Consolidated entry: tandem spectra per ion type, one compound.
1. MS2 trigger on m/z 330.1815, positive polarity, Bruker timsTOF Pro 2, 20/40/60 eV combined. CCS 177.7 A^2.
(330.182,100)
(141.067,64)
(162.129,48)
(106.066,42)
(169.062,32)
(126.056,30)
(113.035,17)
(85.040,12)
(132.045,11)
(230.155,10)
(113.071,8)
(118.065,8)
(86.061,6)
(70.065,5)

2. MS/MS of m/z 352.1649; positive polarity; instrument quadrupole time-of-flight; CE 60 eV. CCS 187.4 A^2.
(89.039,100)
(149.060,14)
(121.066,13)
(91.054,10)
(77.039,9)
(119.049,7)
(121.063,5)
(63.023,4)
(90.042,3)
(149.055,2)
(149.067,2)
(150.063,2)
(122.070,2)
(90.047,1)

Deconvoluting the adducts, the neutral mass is 329.1742 from 330.1815 as [M+H]+; 329.1757 from 352.1649 as [M+Na]+.
1. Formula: C18H23N3O3
2. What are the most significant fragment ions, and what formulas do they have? from the [M+H]+ precursor, 169.062 C7H9N2O3+; 162.129 C11H16N+; 141.067 C6H9N2O2+; 126.056 C6H8NO2+; 106.066 C7H8N+
3. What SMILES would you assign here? O=C1CNC(=O)N1CCCC(=O)N1CCCCCc2ccccc21
